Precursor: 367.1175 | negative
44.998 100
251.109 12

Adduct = [M+HCOO]-
Candidate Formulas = C15H18F4O3 (+0.3 ppm), C14H27O2PS2 (+0.9 ppm), C13H23FN2O2S2 (+2.5 ppm), C18H17F3O2 (+3.8 ppm); 31 CHNOPSFCl formulas within 5 ppm
Formula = C15H18F4O3
Smiles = FC(F)(F)C(O)(CO)CC(C)(C)c1cc(F)cc2c1OCC2
Instrument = Orbitrap ID-X
Collision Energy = NCE 20
